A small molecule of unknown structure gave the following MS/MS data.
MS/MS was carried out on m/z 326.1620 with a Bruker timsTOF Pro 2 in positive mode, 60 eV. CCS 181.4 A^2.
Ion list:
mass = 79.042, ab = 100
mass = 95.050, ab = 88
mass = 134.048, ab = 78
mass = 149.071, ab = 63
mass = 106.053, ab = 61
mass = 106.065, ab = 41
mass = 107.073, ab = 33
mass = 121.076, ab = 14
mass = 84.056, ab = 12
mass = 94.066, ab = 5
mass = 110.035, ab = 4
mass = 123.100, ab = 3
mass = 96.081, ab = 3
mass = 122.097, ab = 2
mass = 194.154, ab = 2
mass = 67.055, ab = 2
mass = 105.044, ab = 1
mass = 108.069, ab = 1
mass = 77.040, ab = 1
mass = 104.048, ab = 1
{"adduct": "[M+H]+", "formula": "C17H19N5O2", "rdbe": "11", "groups": "urea; pyridine; furan; pyrazole", "smiles": "Cc1ccc(Cn2nccc2NC(=O)NC(C)c2ccncc2)o1", "name": "3-{1-[(5-methylfuran-2-yl)methyl]-1H-pyrazol-5-yl}-1-[1-(pyridin-4-yl)ethyl]urea"}
